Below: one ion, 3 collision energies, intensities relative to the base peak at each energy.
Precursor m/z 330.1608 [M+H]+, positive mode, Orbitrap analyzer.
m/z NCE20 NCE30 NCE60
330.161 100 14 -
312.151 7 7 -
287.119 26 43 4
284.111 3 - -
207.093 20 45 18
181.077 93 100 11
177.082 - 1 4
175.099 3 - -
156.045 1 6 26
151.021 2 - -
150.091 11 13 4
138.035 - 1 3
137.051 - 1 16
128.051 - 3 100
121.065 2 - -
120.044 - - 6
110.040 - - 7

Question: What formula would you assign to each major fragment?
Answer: 287.119 C16H16FN2O2+, 207.093 C11H12FN2O+, 181.077 C9H10FN2O+, 150.091 C9H12NO+, 137.051 C7H6FN2+
Question: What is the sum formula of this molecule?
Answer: C18H20FN3O2
Question: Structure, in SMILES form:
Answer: COc1ccccc1N1CCN(C(=O)c2ccc(F)c(C)n2)CC1
